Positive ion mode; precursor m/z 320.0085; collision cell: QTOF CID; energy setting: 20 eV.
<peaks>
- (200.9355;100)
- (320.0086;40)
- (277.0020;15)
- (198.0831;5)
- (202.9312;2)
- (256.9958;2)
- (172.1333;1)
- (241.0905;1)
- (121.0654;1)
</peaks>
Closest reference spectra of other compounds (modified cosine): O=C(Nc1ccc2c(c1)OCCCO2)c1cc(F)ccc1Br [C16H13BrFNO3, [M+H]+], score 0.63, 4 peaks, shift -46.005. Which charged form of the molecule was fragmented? [M+H-H2O]+. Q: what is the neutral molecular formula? C15H13BrFNO2. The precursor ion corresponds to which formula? C15H12BrFNO+. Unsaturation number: 9. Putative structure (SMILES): O=C(NCc1cccc(CO)c1)c1c(F)cccc1Br. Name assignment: 2-bromo-6-fluoro-N-{[3-(hydroxymethyl)phenyl]methyl}benzamide.
